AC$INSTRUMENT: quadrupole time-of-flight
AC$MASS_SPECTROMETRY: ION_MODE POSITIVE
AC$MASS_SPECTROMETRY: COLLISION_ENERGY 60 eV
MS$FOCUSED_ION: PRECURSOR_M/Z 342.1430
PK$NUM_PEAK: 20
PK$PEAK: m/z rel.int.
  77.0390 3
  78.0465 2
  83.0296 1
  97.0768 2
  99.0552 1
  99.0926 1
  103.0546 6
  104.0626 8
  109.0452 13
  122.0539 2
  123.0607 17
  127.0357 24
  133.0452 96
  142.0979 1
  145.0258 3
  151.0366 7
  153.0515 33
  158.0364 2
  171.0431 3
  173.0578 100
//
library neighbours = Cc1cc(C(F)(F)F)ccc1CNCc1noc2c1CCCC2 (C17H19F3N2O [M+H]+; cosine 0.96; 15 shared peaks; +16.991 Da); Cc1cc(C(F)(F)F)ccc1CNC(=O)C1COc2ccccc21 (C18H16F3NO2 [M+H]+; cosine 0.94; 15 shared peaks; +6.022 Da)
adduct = [M+H]+
candidate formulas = C17H22F2NO2P (+0.3 ppm), C16H18F3N3O2 (+1.8 ppm), C15H26Cl2FNO2 (+9.6 ppm); 56 CHNOPSFCl formulas within 10 ppm
formula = C16H18F3N3O2
name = 8-{[2-methyl-4-(trifluoromethyl)phenyl]methyl}-octahydro-1H-[1,4]diazino[1,2-a]pyrazine-3,4-dione
smiles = Cc1cc(C(F)(F)F)ccc1CN1CCN2C(=O)C(=O)NCC2C1
